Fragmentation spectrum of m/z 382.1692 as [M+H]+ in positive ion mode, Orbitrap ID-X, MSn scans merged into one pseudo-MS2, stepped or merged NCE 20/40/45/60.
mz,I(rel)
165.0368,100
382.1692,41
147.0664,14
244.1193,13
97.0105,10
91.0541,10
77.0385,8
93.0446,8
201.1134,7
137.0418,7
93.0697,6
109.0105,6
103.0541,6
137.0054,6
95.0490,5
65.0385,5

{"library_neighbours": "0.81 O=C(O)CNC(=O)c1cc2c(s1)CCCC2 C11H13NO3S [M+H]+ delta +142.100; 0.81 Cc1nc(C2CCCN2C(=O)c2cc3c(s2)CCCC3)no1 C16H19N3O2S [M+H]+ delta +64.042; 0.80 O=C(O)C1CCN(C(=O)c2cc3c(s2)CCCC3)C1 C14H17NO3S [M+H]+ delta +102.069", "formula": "C20H23N5OS", "fragments": "244.1193 C12H14N5O+; 201.1134 C11H13N4+; 165.0368 C9H9OS+; 147.0664 C7H7N4+; 137.0418 C8H9S+; 137.0054 C7H5OS+; 109.0105 C6H5S+; 97.0105 C5H5S+", "groups": "amide; pyridine; piperidine; thiophene", "name": "N-(1-{[1,2,4]TRIAZOLO[4,3-A]PYRIDIN-3-YL}PIPERIDIN-4-YL)-4,5,6,7-TETRAHYDRO-1-BENZOTHIOPHENE-2-CARBOXAMIDE", "smiles": "O=C(NC1CCN(c2nnc3ccccn23)CC1)c1cc2c(s1)CCCC2"}
